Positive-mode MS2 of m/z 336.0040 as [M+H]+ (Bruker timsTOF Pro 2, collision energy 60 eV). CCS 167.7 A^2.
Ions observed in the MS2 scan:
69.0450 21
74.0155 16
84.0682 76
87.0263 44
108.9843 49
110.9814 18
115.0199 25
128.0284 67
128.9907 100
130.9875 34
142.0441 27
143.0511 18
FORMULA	C11H11ClFN3O2S2
SMILES	O=S(=O)(Nc1nnc(C(C)C)s1)c1cc(F)ccc1Cl
NAME	2-chloro-5-fluoro-N-[5-(propan-2-yl)-1,3,4-thiadiazol-2-yl]benzene-1-sulfonamide
